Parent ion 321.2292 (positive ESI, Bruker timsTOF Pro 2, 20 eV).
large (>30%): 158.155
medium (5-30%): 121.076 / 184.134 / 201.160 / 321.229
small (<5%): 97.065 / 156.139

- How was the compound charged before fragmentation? [M+H]+
- From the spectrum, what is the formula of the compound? C17H28N4O2
- Translate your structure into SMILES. CCCN(CC1CCCCO1)C(=O)NC1CCCc2cn[nH]c21
